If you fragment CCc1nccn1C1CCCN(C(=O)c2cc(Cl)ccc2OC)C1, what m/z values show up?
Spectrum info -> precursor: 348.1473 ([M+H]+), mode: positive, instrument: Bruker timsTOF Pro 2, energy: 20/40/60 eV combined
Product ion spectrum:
> 77.0389, 3
> 111.0004, 13
> 125.9875, 13
> 153.9824, 5
> 169.0060, 100
> 252.0790, 19
> 348.1483, 29
